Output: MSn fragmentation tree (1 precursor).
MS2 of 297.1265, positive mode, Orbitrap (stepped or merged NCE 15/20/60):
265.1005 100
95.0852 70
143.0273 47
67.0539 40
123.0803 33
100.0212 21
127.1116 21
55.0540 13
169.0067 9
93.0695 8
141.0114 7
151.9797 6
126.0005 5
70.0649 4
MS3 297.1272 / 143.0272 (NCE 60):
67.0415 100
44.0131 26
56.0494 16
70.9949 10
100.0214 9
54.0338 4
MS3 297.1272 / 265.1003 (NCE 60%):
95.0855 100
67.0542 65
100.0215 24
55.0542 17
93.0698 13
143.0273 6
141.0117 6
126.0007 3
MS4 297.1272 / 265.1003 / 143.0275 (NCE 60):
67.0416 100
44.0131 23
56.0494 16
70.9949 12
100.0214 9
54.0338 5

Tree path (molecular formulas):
C14H21N2O3S+, minus C9H14O2 gives C5H7N2OS+
C14H21N2O3S+, minus CH4O gives C13H17N2O2S+, minus C8H10O gives C5H7N2OS+
adduct	[M+H]+
formula	C14H20N2O3S
smiles	COC1(C(=O)Nc2csc(C(N)=O)c2)CCCCCC1
